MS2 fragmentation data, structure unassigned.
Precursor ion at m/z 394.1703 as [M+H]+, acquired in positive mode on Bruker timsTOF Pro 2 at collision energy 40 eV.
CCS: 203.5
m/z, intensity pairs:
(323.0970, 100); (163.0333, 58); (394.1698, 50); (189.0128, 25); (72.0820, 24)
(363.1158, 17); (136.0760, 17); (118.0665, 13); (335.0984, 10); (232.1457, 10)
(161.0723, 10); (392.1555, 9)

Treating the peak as [M+H]+ leaves a neutral of 394.1703 - 1.0073 = 393.1630 Da.
Accurate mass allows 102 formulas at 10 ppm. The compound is C21H23N5OS (+1.8 ppm, 13 rings plus double bonds).
Assign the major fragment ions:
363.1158 C19H17N5OS+, loss of C2H7
323.0970 C17H15N4OS+, loss of C4H9N
189.0128 C9H5N2OS+, loss of C12H19N3
163.0333 C8H7N2S+, loss of C13H17N3O
72.0820 C4H10N+, loss of C17H14N4OS
Putative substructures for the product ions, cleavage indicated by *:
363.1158 *N1CCN(c2cccc(NC(=O)c3cnc(-c4ccncc4)s3)c2)CC1
189.0128 *C(=O)c1cnc(-c2ccncc2)s1
163.0333 *c1cnc(-c2ccncc2)s1
Final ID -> CCN1CCN(c2cccc(NC(=O)c3cnc(-c4ccncc4)s3)c2)CC1 | C21H23N5OS
